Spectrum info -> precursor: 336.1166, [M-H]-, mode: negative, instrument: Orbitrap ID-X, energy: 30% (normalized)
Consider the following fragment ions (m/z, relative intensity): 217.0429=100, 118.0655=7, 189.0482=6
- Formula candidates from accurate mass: C12H21F5NO2P (+2.6 ppm), C10H23Cl2F2N5O (-2.7 ppm), C19H19N3OS (-3.0 ppm), C13H18F3N3O4 (-3.2 ppm), C13H24ClN3O3S (+3.5 ppm); 31 CHNOPSFCl formulas within 5 ppm
- Which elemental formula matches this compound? C19H19N3OS
- Composition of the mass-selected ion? C19H18N3OS-
- What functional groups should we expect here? amide, thioether, benzene ring, imidazole
- Connectivity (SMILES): Cc1cc2nc(SCC(=O)N3CCc4ccccc43)[nH]c2cc1C
- Name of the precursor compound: 2-(2,3-dihydro-1H-indol-1-yl)-2-oxoethyl 5,6-dimethyl-1H-benzimidazol-2-yl sulfide
